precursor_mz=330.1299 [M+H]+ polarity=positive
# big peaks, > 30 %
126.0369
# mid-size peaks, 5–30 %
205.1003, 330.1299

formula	C14H23N3O2S2
fragments	205.1003 C8H17N2O2S+; 126.0369 C6H8NS+
smiles	N1(Cc2sc(C)nc2C)CCCC(NS(=O)(=O)C2CC2)C1
instrument	Orbitrap ID-X
collision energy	NCE 20
